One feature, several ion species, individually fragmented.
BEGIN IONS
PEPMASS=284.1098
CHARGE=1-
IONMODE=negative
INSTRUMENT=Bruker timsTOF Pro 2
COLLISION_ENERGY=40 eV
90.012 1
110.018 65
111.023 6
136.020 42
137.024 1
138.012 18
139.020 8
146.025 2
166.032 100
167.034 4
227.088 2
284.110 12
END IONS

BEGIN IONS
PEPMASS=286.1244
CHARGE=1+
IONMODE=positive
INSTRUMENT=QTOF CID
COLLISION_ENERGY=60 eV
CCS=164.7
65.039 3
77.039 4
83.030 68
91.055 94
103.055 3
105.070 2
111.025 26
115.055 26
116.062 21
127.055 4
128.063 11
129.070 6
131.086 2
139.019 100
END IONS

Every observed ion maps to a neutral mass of 285.1171 from 284.1098 as [M-H]-; 285.1171 from 286.1244 as [M+H]+.
Determine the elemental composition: C17H16FNO2
Main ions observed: from the [M-H]- precursor, 166.032 C8H5FNO2-, 139.020 C7H4FO2-, 138.012 C7H3FO2-, 136.020 C7H3FNO-, 110.018 C6H3FO-
SMILES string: O=C(c1ccc(O)cc1F)N1CC(Cc2ccccc2)C1
